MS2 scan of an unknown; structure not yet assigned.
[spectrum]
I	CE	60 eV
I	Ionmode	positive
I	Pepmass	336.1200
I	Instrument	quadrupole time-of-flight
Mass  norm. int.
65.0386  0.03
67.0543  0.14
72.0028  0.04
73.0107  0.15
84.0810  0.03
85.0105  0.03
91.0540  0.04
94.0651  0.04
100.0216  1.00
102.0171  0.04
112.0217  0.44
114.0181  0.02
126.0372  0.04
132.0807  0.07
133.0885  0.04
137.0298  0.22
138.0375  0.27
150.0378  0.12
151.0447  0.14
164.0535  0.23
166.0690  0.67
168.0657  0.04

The [M+H]+ assignment implies a neutral mass of 336.1200 - 1.0073 = 335.1127 Da.
Elemental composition C16H21N3OS2 (+0.4 ppm, RDBE 8), picked from 68 formulas within 10 ppm.
Key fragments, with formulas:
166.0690 C9H12NS+, loss of C7H10N2OS
164.0535 C9H10NS+, loss of C7H12N2OS
138.0375 C7H8NS+, loss of C9H14N2OS
137.0298 C7H7NS+, loss of C9H15N2OS
112.0217 C5H6NS+, loss of C11H16N2OS
100.0216 C4H6NS+, loss of C12H16N2OS
67.0543 C5H7+, loss of C11H15N3OS2
Structural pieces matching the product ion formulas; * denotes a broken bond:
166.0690 *C1(c2nc(C)cs2)CCCC1
164.0535 *C1(c2nc(C)cs2)CCCC1
112.0217 *Cc1scnc1C
67.0543 *C1(*)CCCC1
We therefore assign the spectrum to Cc1csc(C2(NC(=O)CCc3scnc3C)CCCC2)n1, a compound of formula C16H21N3OS2.
